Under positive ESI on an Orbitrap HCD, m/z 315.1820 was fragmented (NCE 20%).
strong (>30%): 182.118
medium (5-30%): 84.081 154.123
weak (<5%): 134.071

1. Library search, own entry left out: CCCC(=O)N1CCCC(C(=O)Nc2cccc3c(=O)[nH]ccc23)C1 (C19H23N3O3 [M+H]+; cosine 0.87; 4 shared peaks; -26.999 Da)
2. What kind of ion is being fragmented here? [M+H]+
3. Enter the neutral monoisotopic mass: 314.1743
4. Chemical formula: C17H22N4O2
5. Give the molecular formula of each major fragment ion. 182.118 C10H16NO2+; 154.123 C9H16NO+; 84.081 C5H10N+
6. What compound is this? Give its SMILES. CCCC(=O)N1CCCCC1C(=O)Nc1nc2ccccc2[nH]1
